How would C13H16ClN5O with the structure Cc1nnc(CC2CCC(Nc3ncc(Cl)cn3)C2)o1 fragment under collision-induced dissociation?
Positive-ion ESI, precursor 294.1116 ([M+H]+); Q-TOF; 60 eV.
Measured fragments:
- Large (> 30 %): 99.056 [C4H7N2O+], 103.006, 112.991 [C4H2ClN2+], 130.017 [C4H5ClN3+]
- Medium (5–30 %): 67.055 [C5H7+], 75.996, 77.039 [C6H5+], 79.055 [C6H7+], 81.070 [C6H9+], 85.980, 131.001
- Small (≤ 5 %): 95.061 [C5H7N2+], 123.091 [C7H11N2+], 129.009, 142.018 [C5H5ClN3+]
CCS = 163.5
